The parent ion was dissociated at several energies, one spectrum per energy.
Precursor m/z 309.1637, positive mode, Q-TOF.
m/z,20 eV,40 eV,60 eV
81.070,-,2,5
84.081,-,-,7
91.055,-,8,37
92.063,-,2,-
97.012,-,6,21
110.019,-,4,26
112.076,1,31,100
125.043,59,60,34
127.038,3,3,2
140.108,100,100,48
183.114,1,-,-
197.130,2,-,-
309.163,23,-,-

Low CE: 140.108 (C8H14NO+) most intense. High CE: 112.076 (C6H10NO+) most intense.
{"adduct": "[M+H]+", "fragments": "140.108 C8H14NO+, 125.043 C7H9S+, 112.076 C6H10NO+, 110.019 C6H6S+, 97.012 C5H5S+, 91.055 C7H7+", "formula": "C16H24N2O2S", "smiles": "CCc1ccc(CNC(=O)C2(N3CCOCC3)CCC2)s1"}
